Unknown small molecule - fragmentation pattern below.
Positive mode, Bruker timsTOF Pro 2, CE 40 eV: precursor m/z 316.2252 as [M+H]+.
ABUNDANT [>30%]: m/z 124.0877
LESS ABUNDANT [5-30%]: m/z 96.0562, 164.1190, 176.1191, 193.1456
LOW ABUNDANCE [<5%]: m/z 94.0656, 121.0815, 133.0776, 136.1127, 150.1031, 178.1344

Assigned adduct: [M+H]+. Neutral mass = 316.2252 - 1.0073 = 315.2179 Da.
10 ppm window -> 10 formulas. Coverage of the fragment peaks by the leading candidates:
C13H26FN7O -1.2 ppm, 94%
C16H25N7 +2.5 ppm, 98%
C13H29N7S -8.2 ppm, 94%
Formula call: C16H25N7 | +2.5 ppm | RDBE 8
Going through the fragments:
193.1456 C10H17N4+, loss of C6H9N3
176.1191 C10H14N3+, loss of C6H12N4
164.1190 C9H14N3+, loss of C7H12N4
124.0877 C6H10N3+, loss of C10H16N4
96.0562 C4H6N3+, loss of C12H20N4
Substructure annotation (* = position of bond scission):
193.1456 *C1CCCN1Cc1nn(CC)nc1C
176.1191 *CCCC(*)c1ccc(N(C)C)nn1
164.1190 *CCC(*)c1ccc(N(C)C)nn1
124.0877 *Cc1nn(CC)nc1C
Conclusion: 6-{1-[(2-ethyl-5-methyl-2H-1,2,3-triazol-4-yl)methyl]pyrrolidin-2-yl}-N,N-dimethylpyridazin-3-amine, C16H25N7, CCn1nc(C)c(CN2CCCC2c2ccc(N(C)C)nn2)n1.
